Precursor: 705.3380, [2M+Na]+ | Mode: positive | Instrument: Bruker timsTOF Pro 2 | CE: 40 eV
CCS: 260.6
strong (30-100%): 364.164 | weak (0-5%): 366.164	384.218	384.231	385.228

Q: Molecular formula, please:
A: C19H23N3O3
